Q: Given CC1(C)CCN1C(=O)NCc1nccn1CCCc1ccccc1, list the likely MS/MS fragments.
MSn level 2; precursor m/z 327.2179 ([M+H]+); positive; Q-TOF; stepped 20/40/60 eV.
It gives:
strong (>30%): 242.130 [C14H16N3O+] 199.124 [C13H15N2+] 91.055 [C7H7+]
medium (5-30%): 81.045 [C4H5N2+] 95.061 [C5H7N2+] 171.092 327.218 [C19H27N4O+] 216.150 [C13H18N3+]
weak (<5%): 169.077 271.156 [C15H19N4O+] 86.097 [C5H12N+] 170.085 130.066
Collision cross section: 180.8
